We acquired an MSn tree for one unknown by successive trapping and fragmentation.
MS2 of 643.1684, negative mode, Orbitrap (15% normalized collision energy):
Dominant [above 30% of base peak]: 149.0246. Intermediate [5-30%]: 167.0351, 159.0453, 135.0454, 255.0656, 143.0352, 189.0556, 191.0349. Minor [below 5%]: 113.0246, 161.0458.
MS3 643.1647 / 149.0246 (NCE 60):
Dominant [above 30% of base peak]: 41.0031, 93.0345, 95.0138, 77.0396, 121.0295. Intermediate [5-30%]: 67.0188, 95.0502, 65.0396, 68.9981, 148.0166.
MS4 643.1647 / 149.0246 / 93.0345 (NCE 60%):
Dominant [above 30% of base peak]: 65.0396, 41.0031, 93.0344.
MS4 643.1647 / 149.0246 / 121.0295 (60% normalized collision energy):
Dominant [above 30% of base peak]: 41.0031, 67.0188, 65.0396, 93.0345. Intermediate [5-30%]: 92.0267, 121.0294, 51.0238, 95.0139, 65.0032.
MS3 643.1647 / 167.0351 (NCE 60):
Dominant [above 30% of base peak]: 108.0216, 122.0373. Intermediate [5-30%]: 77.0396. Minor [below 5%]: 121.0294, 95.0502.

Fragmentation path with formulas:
C31H31O15-, minus C23H26O12 gives C8H5O3-, minus C2O2 gives C6H5O-
C31H31O15-, minus C23H26O12 gives C8H5O3-, minus CO gives C7H5O2-
C31H31O15-, minus C23H24O11 gives C8H7O4-
{"adduct": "[M+HCOO]-", "formula": "C30H30O13", "smiles": "C(=O)(Cc1ccccc1)OC1C(OC(=O)CC2(O)C=CC(=O)C=C2)OC(COC(=O)CC2(O)C=CC(=O)C=C2)C(O)C1O", "name": "Jacaglabroside b", "reported_from": "Jacaranda glabra"}
